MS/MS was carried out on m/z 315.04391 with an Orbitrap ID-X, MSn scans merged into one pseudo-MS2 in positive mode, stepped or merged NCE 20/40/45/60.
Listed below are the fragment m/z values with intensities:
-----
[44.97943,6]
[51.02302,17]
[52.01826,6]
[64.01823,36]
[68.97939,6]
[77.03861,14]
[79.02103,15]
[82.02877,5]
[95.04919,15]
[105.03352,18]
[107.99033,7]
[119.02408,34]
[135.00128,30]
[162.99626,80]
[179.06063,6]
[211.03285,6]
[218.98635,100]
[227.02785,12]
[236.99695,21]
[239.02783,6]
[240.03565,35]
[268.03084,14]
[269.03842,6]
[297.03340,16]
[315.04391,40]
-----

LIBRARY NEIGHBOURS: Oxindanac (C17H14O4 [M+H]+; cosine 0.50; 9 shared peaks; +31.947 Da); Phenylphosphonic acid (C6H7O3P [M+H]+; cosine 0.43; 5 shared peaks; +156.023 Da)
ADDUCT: [M+H]+
FORMULA: C15H10N2O4S
FRAGMENTS: 240.03565 C13H8N2OS+; 236.99695 C9H5N2O4S+; 218.98635 C9H3N2O3S+; 162.99626 C7H3N2OS+; 135.00128 C6H3N2S+
SMILES: C(=O)(c1ccccc1)c1sc2[nH]c(=O)c(C(=O)O)cc2c1N
